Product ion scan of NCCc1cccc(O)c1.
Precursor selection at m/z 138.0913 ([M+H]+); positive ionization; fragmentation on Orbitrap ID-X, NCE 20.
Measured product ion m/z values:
93.070 <6>
103.054 <2>
121.065 <100>
138.091 <3>
